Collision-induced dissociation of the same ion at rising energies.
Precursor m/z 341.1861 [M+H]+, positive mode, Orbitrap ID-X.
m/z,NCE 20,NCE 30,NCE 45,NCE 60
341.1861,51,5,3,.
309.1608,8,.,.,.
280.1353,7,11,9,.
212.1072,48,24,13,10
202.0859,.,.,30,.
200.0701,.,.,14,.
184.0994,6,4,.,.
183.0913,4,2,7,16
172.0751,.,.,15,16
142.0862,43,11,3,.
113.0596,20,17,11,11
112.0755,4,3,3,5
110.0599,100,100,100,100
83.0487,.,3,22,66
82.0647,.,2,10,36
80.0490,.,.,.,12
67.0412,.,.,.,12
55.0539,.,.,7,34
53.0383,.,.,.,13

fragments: 280.1353 C18H18NO2+, 212.1072 C14H14NO+, 202.0859 C12H12NO2+, 200.0701 C12H10NO2+, 183.0913 C12H11N2+, 172.0751 C11H10NO+, 142.0862 C7H12NO2+, 113.0596 C6H9O2+
formula: C20H24N2O3
smiles: c1cc(Oc2ccc(C)cc2)ccc1NC(=O)C1(COC)CCNC1
